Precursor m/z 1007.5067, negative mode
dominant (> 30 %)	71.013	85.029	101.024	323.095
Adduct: [M+HCOO]-
Neutral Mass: 962.5086
Formula: C47H78O20
Smiles: COC1CC(OC2CCC3(C)C(=CCC4C3CCC3(C)C(C(C)OC5OC(COC6OC(CO)C(O)C(O)C6O)C(O)C(O)C5O)CCC43O)C2)OC(C)C1OC1OC(C)C(O)C(OC)C1O
Instrument: Orbitrap ID-X
Collision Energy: merged NCE 15/20/60
